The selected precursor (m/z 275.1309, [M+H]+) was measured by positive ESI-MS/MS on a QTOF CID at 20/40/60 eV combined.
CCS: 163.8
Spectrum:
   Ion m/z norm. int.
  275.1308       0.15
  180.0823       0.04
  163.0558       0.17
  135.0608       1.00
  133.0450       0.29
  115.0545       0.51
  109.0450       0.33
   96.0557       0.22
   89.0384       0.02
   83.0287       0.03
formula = C14H15FN4O
smiles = CC(NC(=O)C1(c2cccc(F)c2)CC1)c1nc[nH]n1
